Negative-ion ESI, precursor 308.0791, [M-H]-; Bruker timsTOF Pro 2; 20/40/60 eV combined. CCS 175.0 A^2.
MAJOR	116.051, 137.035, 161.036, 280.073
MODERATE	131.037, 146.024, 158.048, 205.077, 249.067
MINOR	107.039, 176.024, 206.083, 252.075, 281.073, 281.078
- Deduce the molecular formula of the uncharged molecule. C15H11N5O3
- What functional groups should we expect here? amide; nitro; benzene ring
- Give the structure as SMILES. O=C(Nc1cccc([N+](=O)[O-])c1)c1cn(-c2ccccc2)nn1
